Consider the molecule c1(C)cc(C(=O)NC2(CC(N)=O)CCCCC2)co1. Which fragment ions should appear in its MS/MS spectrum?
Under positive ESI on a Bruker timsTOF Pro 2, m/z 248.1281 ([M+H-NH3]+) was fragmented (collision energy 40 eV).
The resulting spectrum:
**LARGE [30-100%]** 109.0293 [C6H5O2+]	123.0815 [C8H11O+]	95.0866 [C7H11+]
**MEDIUM [5-30%]** 81.0346 [C5H5O+]	79.0556 [C6H7+]	83.0503 [C5H7O+]	93.0706 [C7H9+]
**SMALL [0-5%]** 77.0397 [C6H5+]	81.0710 [C6H9+]	126.0558 [C6H8NO2+]	105.0709 [C8H9+]
CCS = 157.1
